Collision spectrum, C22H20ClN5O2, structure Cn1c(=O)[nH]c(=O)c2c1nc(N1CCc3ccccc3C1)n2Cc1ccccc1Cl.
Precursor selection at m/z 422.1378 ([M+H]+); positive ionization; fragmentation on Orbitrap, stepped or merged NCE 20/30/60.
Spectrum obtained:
peak_list = [(422.1374, 79), (297.1220, 100), (296.1143, 13), (282.0987, 10), (280.0955, 8), (225.1132, 4), (181.0590, 8), (181.0354, 4), (166.0481, 10), (132.0804, 4), (125.0148, 10), (117.0694, 42)]
